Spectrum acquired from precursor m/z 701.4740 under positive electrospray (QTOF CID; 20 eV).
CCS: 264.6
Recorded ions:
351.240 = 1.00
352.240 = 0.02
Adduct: [2M+H]+
Formula: C18H30N4O3
